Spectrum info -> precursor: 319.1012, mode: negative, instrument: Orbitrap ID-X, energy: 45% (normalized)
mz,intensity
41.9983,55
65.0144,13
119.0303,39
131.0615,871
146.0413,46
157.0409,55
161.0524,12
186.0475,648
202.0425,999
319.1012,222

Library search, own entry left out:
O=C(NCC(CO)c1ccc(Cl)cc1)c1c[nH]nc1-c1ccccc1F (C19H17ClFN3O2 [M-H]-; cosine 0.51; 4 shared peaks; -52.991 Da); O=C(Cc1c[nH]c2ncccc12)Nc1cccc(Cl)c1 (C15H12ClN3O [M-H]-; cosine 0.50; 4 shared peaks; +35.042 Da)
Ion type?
[M-H]-
What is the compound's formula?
C18H13FN4O
Write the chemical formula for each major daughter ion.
157.0409 C9H5N2O-, 146.0413 C9H5FN-, 131.0615 C8H7N2-
Key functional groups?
benzene ring; pyrazole; aryl fluoride
Structural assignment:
c1cc(F)ccc1-c1cc(-c2nc(-c3ccccc3C)no2)[nH]n1
